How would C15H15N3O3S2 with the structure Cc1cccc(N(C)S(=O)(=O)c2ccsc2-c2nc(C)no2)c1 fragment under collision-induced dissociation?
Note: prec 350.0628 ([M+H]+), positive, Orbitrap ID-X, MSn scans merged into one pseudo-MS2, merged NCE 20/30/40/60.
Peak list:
major: [120.0807; 121.0884; 91.0541; 65.0385]
moderate: [106.0650; 92.0620; 93.0698; 77.0385]
minor: [350.0633; 95.0491; 109.0647; 79.0541]
